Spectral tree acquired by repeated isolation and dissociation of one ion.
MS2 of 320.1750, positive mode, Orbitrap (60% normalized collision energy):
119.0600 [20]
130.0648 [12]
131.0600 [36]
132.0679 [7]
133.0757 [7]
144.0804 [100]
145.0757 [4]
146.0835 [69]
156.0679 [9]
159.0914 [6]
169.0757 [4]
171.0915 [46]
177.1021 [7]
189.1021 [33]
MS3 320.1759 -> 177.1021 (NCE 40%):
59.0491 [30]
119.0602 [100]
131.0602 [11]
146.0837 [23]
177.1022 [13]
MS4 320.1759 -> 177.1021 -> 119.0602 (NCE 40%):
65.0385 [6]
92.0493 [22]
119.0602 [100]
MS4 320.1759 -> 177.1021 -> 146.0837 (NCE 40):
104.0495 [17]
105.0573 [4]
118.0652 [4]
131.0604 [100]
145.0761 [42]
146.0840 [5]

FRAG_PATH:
C20H22N3O+ -(C10H9N)-> C10H13N2O+ -(C3H6O)-> C7H7N2+
C20H22N3O+ -(C10H9N)-> C10H13N2O+ -(CH3O)-> C9H10N2+
{"adduct": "[M+H]+", "formula": "C20H21N3O", "smiles": "Cc1[nH]c2ccccc2c1Cc1nc2ccccc2n1CC(C)O"}
